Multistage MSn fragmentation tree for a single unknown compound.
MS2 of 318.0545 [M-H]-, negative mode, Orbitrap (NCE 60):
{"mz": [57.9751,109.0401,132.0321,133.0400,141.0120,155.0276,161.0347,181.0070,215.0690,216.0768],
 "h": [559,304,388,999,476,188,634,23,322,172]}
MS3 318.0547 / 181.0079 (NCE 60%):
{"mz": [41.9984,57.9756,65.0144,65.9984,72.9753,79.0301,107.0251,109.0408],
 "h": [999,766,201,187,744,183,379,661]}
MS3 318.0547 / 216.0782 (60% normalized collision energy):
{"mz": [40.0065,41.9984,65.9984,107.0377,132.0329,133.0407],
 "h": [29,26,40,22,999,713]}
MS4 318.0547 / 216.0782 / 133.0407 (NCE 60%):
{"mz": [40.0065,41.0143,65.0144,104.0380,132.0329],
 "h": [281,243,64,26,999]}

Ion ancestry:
C14H12N3O4S-, minus C7H7NO2 gives C7H5N2O2S-
Formula	C14H13N3O4S
Smiles	c1(C)cc(=O)nc(SCC(=O)Nc2ccc3c(c2)OCO3)[nH]1
Name	N-(1,3-benzodioxol-5-yl)-2-[(4-hydroxy-6-methyl-2-pyrimidinyl)sulfanyl]acetamide
